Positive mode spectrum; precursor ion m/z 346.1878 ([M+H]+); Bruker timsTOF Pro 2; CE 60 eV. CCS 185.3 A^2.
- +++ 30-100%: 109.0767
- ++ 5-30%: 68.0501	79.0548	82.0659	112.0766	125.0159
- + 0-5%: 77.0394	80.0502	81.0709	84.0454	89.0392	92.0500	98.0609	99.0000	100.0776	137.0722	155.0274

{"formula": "C17H23N5O3", "smiles": "Cc1cc(C)n(CC(=O)N2CCOC(C)C2c2nc(C3CC3)no2)n1"}
